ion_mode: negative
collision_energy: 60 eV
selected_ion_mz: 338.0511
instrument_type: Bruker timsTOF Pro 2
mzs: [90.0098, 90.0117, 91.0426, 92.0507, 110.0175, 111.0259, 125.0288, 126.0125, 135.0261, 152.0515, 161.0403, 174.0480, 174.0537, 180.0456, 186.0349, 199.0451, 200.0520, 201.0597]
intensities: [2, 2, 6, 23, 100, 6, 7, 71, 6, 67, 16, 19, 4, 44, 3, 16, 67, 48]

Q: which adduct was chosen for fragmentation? [M-H]-. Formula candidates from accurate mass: C9H18N5O3PS2 (-1.5 ppm), C15H14FNO5S (+2.1 ppm), C9H17Cl2F2N3O4 (+5.8 ppm), C8H19FNO8PS (+9.1 ppm); 99 CHNOPSFCl formulas within 10 ppm. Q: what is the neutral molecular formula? C15H14FNO5S. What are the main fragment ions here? 111.0259 C6H4FO-; 110.0175 C6H3FO-; 92.0507 C6H6N-; 91.0426 C6H5N-. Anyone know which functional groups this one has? carboxylic acid, aniline nitrogen, sulfonamide, benzene ring, aryl fluoride. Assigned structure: CCOc1cc(S(=O)(=O)Nc2ccccc2C(=O)O)ccc1F. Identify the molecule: 2-(3-ethoxy-4-fluorobenzenesulfonamido)benzoic acid.
